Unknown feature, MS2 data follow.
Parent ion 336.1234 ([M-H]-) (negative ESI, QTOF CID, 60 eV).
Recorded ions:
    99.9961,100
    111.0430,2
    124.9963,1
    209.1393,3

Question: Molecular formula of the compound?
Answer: C15H20ClN5O2
Question: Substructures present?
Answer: amide, aryl chloride
Question: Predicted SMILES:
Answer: Cn1c(CC2CCCCC2NC(=O)c2cc(Cl)c[nH]2)n[nH]c1=O
